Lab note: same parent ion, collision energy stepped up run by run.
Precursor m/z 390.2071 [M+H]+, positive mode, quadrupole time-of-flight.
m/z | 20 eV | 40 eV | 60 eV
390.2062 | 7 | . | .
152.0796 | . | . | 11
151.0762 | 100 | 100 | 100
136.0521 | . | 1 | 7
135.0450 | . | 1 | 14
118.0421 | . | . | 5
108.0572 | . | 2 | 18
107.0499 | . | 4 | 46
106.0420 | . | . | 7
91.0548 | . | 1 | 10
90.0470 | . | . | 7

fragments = 151.0762 C9H11O2+, 135.0450 C8H7O2+, 107.0499 C7H7O+, 91.0548 C7H7+
formula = C25H27NO3
smiles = COc1ccc(CN(C)C(=O)CC(c2ccccc2)c2ccccc2)cc1OC
name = N-[(3,4-dimethoxyphenyl)methyl]-N-methyl-3,3-diphenylpropanamide
